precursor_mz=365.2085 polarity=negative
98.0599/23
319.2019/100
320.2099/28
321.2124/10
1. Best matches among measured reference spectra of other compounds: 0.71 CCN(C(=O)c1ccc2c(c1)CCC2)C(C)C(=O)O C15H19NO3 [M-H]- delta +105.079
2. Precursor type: [M+HCOO]-
3. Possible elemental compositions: C18H28N2O3 (+1.0 ppm), C11H28N8OS (-1.2 ppm), C17H33ClO3 (-4.8 ppm), C18H28F4 (-7.5 ppm), C15H32N2O3S (-9.6 ppm); 15 CHNOPSFCl formulas within 10 ppm
4. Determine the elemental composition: C18H28N2O3
5. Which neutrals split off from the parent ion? CH2O2 (formic acid from the adduct) to 319.2019
6. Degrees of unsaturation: 6
7. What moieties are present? alcohol; urea; benzene ring; morpholine
8. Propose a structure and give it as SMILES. Cc1ccccc1C(CC(C)C)NC(=O)N1CCOC(CO)C1
9. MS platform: Bruker timsTOF Pro 2
10. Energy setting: 20 eV
11. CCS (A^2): 190.0
